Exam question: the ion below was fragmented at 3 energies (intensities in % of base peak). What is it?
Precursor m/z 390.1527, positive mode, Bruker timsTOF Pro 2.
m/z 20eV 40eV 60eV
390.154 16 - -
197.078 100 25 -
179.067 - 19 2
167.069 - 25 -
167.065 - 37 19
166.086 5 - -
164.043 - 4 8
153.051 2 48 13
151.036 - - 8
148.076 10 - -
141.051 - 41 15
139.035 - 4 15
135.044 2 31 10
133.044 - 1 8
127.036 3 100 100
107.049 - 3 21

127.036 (C7H5F2+) becomes the base peak at high energy, while 197.078 (C11H11F2O+) holds that role at low energy.
Q: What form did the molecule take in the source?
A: [M+H]+
Q: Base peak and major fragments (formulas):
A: 197.078 C11H11F2O+, 179.067 C11H9F2+, 167.065 C10H9F2+, 153.051 C9H7F2+, 141.051 C8H7F2+, 139.035 C8H5F2+, 135.044 C8H7O2+, 127.036 C7H5F2+
Q: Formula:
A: C21H21F2NO4
Q: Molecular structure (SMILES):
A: CN(Cc1ccc(C(=O)O)cc1)C(=O)C1(c2ccc(F)cc2F)CCOCC1
